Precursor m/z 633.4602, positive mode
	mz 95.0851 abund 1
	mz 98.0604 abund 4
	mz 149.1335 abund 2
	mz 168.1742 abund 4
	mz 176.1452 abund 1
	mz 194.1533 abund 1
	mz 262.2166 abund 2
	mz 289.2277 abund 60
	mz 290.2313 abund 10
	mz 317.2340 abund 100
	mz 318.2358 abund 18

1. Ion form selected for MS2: [2M+H]+
2. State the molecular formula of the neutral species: C18H28N4O
3. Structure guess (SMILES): O=C(C1CCc2[nH]nnc2C1)N1CCCC1CCC1CCCC1
4. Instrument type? Bruker timsTOF Pro 2
5. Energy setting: stepped 20/40/60 eV
6. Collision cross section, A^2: 264.1
